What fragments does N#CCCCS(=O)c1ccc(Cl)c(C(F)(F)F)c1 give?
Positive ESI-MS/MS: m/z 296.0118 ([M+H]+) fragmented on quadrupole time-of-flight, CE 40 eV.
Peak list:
Mid-size peaks	145.027 [C7H4F3+], 155.980, 160.998, 175.991, 179.995 [C7H4ClF3+], 183.043, 188.999 [C8H4F3S+], 190.954, 210.959 [C7H3ClF3S+], 215.013 [C10H6F3S+], 216.020 [C10H7F3S+], 224.975 [C8H5ClF3S+]
Big peaks	170.001, 190.007, 204.969 [C8H4ClF2S+]
